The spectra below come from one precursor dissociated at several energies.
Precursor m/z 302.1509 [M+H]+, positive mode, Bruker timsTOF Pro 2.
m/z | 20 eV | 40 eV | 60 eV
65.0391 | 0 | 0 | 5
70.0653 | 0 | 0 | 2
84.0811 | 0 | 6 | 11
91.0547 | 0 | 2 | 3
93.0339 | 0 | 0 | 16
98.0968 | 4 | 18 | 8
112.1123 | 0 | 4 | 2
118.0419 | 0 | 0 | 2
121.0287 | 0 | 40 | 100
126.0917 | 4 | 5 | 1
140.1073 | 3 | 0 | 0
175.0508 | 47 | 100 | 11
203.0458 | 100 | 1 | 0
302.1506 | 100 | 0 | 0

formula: C16H19N3O3
smiles: O=C(COc1ccccc1-c1nnco1)N1CCCCCC1
